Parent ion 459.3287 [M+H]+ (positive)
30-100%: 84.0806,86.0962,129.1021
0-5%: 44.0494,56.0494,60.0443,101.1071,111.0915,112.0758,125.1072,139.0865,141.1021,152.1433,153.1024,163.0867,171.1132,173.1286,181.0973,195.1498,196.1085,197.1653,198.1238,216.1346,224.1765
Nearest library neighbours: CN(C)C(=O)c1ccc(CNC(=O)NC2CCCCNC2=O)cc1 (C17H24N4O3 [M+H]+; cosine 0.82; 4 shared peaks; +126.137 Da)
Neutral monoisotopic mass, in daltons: 458.3217
Formulas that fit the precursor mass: C21H42N6O5 (-0.5 ppm), C17H38F4N10 (-0.6 ppm), C19H41F3N6O3 (+4.8 ppm); 24 CHNOPSFCl formulas within 5 ppm
Molecular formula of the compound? C21H42N6O5
MS2 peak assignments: 216.1346 C9H18N3O3+, 198.1238 C9H16N3O2+, 129.1021 C6H13N2O+, 86.0962 C5H12N+, 84.0806 C5H10N+, 60.0443 C2H6NO+
Which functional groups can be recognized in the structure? amide, alcohol, primary amine
Compound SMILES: CC(C)CC(N)C(=O)NC(CO)C(=O)NC(CCCCN)C(=O)NC(CC(C)C)C(N)=O
Which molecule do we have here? LSKL, Inhibitor of Thrombospondin (TSP-1)
MS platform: Orbitrap ID-X
Which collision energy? 60% (normalized)
